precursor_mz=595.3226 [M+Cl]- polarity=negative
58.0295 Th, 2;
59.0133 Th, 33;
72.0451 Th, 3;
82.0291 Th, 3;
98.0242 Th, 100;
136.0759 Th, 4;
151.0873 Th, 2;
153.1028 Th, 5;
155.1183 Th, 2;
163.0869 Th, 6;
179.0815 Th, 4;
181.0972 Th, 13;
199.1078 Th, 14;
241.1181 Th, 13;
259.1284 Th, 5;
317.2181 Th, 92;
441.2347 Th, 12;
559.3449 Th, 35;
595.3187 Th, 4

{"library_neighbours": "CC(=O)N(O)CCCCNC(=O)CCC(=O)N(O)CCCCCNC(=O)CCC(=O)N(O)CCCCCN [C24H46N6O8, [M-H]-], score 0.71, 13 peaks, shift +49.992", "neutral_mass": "560.3534", "candidate_formulas": "C25H48N6O8 (-0.3 ppm), C26H49FN6O4S (+2.1 ppm), C21H50ClFN10O2S (+3.7 ppm), C28H53ClF4N2S (-3.9 ppm); 87 CHNOPSFCl formulas within 5 ppm", "formula": "C25H48N6O8", "neutral_losses": "ClH (hydrogen chloride) to 559.3449", "np_class": "Fatty acids / Fatty amides / N-acyl amines", "smiles": "C(CCCCN)N(O)C(=O)CCC(=O)NCCCCCN(O)C(=O)CCC(=O)NCCCCCN(O)C(C)=O", "name": "deferoxamine", "instrument": "Orbitrap ID-X", "collision_energy": "stepped or merged NCE 15/20/60"}
